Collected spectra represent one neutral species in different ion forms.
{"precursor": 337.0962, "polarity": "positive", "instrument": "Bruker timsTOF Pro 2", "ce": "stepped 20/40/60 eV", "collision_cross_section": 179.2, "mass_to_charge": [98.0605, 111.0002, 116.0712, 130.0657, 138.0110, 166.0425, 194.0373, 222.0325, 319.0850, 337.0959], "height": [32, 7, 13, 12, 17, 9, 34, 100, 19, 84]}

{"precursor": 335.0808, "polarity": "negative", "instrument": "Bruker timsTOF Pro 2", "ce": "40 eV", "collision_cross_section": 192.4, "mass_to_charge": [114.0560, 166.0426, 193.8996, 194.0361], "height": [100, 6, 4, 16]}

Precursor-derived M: 336.0889 from 337.0962 as [M+H]+; 336.0881 from 335.0808 as [M-H]-.
FORMULA: C16H17ClN2O4
FRAGMENTS: from the [M-H]- precursor, 194.0361 C10H9ClNO-, 166.0426 C9H9ClN-, 114.0560 C5H8NO2-
SMILES: O=C(O)C1CCN(C(=O)C2CCN(c3ccc(Cl)cc3)C2=O)C1
NAME: 1-[1-(4-chlorophenyl)-2-oxopyrrolidine-3-carbonyl]pyrrolidine-3-carboxylic acid
